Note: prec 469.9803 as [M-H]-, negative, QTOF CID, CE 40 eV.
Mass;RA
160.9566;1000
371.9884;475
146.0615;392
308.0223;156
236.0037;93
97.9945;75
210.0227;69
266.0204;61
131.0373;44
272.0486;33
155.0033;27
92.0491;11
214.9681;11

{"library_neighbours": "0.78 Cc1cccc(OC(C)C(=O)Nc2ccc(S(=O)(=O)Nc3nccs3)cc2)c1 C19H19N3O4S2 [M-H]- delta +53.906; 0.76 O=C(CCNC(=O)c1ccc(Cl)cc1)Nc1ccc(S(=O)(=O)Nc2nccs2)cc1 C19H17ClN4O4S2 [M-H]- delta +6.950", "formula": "C18H15Cl2N3O4S2", "fragments": "272.0486 C15H11ClNO2-, 210.0227 C9H8NO3S-, 160.9566 C6H3Cl2O-, 146.0615 C9H8NO-, 97.9945 C3H2N2S-", "smiles": "CC(Oc1ccc(Cl)cc1Cl)C(=O)Nc1ccc(S(=O)(=O)Nc2nccs2)cc1", "name": "2-(2,4-dichlorophenoxy)-N-{4-[(1,3-thiazol-2-yl)sulfamoyl]phenyl}propanamide"}
